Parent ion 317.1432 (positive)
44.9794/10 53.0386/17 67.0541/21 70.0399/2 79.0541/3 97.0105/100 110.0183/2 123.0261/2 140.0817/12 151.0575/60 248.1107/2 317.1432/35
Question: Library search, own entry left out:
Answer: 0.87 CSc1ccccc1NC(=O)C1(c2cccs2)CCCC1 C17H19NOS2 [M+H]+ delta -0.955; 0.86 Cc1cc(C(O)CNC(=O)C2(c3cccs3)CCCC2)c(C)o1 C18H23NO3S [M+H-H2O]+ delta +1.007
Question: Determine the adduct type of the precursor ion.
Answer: [M+H]+
Question: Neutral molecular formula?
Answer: C16H20N4OS
Question: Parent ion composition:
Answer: C16H21N4OS+
Question: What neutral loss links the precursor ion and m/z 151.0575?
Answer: C7H10N4O
Question: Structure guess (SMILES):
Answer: s1cccc1C1(C(=O)N2CC(Cn3cncn3)C2)CCCC1
Question: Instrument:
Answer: Orbitrap ID-X, MSn scans merged into one pseudo-MS2
Question: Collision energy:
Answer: merged NCE 20/30/40/60
